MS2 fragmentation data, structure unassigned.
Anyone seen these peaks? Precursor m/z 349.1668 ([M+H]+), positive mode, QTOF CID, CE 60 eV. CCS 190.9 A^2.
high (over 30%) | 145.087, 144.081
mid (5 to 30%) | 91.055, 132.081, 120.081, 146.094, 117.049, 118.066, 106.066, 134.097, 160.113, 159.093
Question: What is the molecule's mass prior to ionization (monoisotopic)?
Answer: 348.1586
Question: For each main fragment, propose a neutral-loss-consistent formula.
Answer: 144.081 C10H10N+, 132.081 C9H10N+, 91.055 C7H7+
Question: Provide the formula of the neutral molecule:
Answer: C20H20N4O2
Question: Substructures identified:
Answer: amide; aniline nitrogen; nitrile; benzene ring
Question: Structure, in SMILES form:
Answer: CC1CN(C)c2ccccc2CN1C(=O)C(=O)Nc1ccc(C#N)cc1
